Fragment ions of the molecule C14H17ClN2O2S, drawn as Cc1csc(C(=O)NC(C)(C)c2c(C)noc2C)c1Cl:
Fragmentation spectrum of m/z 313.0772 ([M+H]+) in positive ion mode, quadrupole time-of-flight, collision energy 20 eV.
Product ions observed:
masses = [138.0920, 313.0779, 175.9938, 158.9672, 96.0812, 216.0255]
heights = [100, 39, 14, 12, 7, 6]
ann = ["C8H12NO+", "C14H18ClN2O2S+", "C6H7ClNOS+", "C6H4ClOS+", "C6H10N+", "C9H11ClNOS+"]
